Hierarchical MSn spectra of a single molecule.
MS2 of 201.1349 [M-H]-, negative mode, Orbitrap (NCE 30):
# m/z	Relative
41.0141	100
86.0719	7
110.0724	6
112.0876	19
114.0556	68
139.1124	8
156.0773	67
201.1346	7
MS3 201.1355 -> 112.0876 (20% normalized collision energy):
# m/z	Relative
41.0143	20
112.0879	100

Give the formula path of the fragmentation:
C8H17N4O2- -(C3H7NO2)-> C5H10N3-
Which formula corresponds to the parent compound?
C8H18N4O2
Structure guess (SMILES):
NC(CCCN=C(N)N(C)C)C(=O)O
Name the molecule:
(2S)-2-amino-5-[(N,N-dimethylcarbamimidoyl)amino]pentanoic acid
Which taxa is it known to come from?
Vicia faba, Caenorhabditis elegans
